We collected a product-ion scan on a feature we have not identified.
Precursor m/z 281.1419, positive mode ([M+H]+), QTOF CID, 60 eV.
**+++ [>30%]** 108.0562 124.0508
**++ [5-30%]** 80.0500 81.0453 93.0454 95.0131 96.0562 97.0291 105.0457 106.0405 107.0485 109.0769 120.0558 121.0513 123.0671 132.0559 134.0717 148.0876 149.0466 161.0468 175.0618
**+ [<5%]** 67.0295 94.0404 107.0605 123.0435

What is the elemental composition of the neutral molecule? C13H17FN4O2. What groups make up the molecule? pyrazole. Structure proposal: CC(C)c1nn(C)cc1-c1noc(C2(F)CCOC2)n1. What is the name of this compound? 5-(3-fluorooxolan-3-yl)-3-[1-methyl-3-(propan-2-yl)-1H-pyrazol-4-yl]-1,2,4-oxadiazole.
